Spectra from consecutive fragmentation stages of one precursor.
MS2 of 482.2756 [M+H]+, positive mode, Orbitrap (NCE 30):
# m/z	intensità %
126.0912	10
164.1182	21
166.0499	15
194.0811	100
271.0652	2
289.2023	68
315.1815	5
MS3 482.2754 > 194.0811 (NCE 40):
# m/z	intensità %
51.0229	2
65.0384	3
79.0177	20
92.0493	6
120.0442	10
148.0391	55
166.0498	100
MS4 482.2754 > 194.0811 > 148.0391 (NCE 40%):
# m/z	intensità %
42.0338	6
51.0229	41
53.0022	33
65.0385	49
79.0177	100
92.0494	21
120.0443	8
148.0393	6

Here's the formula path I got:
C26H36N5O4+ -(C16H24N4O)-> C10H12NO3+ -(C2H6O)-> C8H6NO2+
Formula: C26H35N5O4
Smiles: CCOC(=O)c1[nH]c(C)c(C(=O)N2CCC(CC(=O)N3CCN(c4ccccn4)CC3)CC2)c1C
